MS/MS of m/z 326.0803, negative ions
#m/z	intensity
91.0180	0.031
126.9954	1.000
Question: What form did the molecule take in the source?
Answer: [M-H]-
Question: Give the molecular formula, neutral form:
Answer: C15H18ClNO5
Question: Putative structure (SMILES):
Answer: CCC(Oc1ccccc1Cl)C(=O)N1CCOC(C(=O)O)C1
Question: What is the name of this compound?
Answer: 4-[2-(2-chlorophenoxy)butanoyl]morpholine-2-carboxylic acid
Question: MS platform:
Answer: Bruker timsTOF Pro 2
Question: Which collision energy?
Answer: 60 eV
Question: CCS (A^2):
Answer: 173.3
